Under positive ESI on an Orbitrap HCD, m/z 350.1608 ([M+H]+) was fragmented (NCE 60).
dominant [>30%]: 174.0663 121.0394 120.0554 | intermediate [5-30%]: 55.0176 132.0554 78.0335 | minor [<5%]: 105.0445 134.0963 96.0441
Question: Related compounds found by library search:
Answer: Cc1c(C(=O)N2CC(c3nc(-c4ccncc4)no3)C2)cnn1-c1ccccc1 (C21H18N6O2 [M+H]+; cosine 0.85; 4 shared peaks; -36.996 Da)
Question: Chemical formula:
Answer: C19H19N5O2
Question: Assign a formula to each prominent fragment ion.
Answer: 174.0663 C9H8N3O+, 120.0554 C6H6N3+, 55.0176 C3H3O+
Question: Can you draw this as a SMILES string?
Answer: Cc1ccc(NC(=O)N2CC(c3nc(-c4cccnc4)no3)C2)cc1C
